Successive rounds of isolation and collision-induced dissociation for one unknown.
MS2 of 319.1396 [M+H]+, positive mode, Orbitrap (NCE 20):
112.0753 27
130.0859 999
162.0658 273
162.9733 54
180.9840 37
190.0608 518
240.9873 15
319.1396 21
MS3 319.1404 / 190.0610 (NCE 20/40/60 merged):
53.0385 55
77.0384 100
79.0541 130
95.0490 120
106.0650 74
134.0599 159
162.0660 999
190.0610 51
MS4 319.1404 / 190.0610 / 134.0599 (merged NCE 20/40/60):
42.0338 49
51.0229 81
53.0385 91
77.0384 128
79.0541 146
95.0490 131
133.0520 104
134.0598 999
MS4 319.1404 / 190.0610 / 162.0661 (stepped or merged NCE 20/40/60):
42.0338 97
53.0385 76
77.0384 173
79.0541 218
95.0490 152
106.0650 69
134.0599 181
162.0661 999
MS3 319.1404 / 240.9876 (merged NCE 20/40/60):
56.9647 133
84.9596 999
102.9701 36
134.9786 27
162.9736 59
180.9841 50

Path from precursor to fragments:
C15H19N4O4+, minus C6H11NO2 gives C9H8N3O2+, minus CN2O gives C8H8NO+
C15H19N4O4+, minus C6H11NO2 gives C9H8N3O2+, minus CO gives C8H8N3O+
1. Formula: C15H18N4O4
2. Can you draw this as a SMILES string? Cc1nc2cc[nH]n2c(=O)c1CC(=O)N1CCCC(C(=O)O)C1
